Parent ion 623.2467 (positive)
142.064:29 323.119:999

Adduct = [2M+Na]+
Formula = C14H18F2N2O3
Rdbe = 6
Smiles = O=C(NCCOc1cccc(F)c1)N1CC(F)CC1CO
Instrument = Bruker timsTOF Pro 2
Collision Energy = 20/40/60 eV combined
Ccs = 225.7
